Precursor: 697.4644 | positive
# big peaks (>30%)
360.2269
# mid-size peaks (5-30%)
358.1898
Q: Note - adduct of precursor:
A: [2M+Na]+
Q: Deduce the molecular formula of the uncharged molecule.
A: C18H31N3O3
Q: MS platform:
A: Bruker timsTOF Pro 2
Q: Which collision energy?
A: 20 eV
Q: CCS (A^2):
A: 254.5
